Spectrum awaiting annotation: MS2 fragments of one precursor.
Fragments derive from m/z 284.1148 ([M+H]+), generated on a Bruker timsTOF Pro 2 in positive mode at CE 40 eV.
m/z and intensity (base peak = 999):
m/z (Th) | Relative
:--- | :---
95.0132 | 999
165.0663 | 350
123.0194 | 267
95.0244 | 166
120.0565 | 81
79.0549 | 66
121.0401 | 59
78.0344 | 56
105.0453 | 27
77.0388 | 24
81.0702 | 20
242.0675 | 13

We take [M+H]+, so the intact neutral weighs 284.1148 - 1.0073 = 283.1075 Da.
Candidates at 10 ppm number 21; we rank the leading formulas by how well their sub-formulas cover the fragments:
C14H13N5O2 +2.1 ppm, 100%
C12H18N3O3P -3.7 ppm, 100%
C13H18ClN3O2 -4.3 ppm, 100%
C9H14ClN9 +5.1 ppm, 100%
On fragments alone C14H13N5O2 and C9H14ClN9 are a draw. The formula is C14H13N5O2 (+2.1 ppm, RDBE 11).
Peak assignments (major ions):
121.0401 C6H5N2O+, loss of C8H9N3O
120.0565 C6H6N3+, loss of C8H8N2O2
95.0244 C4H3N2O+, loss of C10H11N3O
78.0344 C5H4N+, loss of C9H10N4O2
Explained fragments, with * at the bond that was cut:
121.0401 *CCn1nc(*)ccc1=O
95.0244 *c1ccc(=O)n(*)n1
78.0344 *c1ccccn1
Formula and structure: C14H13N5O2; CCCn1nc(-c2nc(-c3ccccn3)no2)ccc1=O
